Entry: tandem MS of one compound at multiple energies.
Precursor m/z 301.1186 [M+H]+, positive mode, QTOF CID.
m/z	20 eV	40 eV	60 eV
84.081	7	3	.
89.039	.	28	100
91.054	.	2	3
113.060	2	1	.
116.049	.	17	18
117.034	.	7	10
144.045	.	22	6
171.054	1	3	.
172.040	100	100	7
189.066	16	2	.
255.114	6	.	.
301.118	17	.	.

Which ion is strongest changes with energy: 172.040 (C10H6NO2+) at the low end, 89.039 (C7H5+) at the high end.
fragments: 189.066 C10H9N2O2+; 172.040 C10H6NO2+; 144.045 C9H6NO+; 116.049 C8H6N+; 89.039 C7H5+
formula: C16H16N2O4
smiles: CC(NC(=O)c1ccc(-c2cnco2)cc1)(C(=O)O)C1CC1
